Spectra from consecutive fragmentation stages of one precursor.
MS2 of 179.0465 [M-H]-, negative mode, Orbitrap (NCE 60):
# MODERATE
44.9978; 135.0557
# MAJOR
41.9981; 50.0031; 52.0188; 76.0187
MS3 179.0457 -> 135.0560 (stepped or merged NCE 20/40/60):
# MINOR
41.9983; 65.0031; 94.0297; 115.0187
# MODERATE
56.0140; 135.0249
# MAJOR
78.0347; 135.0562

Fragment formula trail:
C8H7N2O3- -(CO2)-> C7H7N2O-
What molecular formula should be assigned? C8H8N2O3
Can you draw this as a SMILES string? CNC(=O)c1ccc(C(=O)O)cn1
